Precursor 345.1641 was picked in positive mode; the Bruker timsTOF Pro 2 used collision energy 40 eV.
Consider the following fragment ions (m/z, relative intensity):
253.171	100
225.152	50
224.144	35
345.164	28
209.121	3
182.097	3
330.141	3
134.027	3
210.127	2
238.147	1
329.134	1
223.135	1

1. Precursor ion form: [M+H]+
2. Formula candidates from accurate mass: C19H21F5 (+1.4 ppm), C9H25FN8OS2 (-2.5 ppm), C19H24N2O2S (+2.8 ppm), C11H21ClN10O (-5.8 ppm), C17H23F3N2S (+9.9 ppm); 64 CHNOPSFCl formulas within 10 ppm
3. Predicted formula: C19H24N2O2S
4. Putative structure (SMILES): CC(C)(C)c1cccc(-c2cccc(CN3CCCS3(=O)=O)c2)n1
